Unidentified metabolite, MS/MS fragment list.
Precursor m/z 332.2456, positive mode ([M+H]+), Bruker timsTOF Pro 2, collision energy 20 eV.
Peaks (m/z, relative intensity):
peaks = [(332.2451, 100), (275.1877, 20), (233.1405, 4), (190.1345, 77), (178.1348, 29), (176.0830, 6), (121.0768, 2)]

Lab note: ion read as [M+H]+, so M = 332.2456 - 1.0073 = 331.2383 Da.
Against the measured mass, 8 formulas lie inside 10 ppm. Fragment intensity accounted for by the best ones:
C16H34N3O2P -1.6 ppm, 17%
C18H29N5O +3.4 ppm, 100%
C18H37NS2 +4.8 ppm, 17%
C13H29F4N5 +7.3 ppm, 17%
C17H33NO5 +7.4 ppm, 17%
Fragment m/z 190.1345 (C11H16N3+) is derivable from C18H29N5O only; C18H37NS2 lacks the atoms for it.
Formula C18H29N5O matches the most product ion signal (+3.4 ppm, 7 rings plus double bonds).
Interpreting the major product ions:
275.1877 C15H23N4O+, loss of C3H7N
233.1405 C12H17N4O+, loss of C6H13N
190.1345 C11H16N3+, loss of C7H14N2O
178.1348 C10H16N3+, loss of C8H14N2O
176.0830 C9H10N3O+, loss of C9H20N2
Suggested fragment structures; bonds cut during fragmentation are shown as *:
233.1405 *C(=O)NCc1ccc(N2CCN(C)CC2)nc1
190.1345 *Cc1ccc(N2CCN(C)CC2)nc1
178.1348 *c1ccc(N2CCN(C)CC2)nc1
Candidate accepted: CN1CCN(c2ccc(CNC(=O)NC3CCCCC3)cn2)CC1, C18H29N5O.
